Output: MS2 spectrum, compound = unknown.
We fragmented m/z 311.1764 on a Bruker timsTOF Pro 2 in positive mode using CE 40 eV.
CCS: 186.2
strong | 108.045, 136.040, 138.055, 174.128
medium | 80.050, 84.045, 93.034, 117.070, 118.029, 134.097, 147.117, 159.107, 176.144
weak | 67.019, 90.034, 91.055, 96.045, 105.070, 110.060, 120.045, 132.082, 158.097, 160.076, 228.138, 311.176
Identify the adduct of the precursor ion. [M+H]+
Best-fit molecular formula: C19H22N2O2
2D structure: C1CN(C(=O)c2ccc(O)nc2C)Cc2ccc(C(C)C)cc21
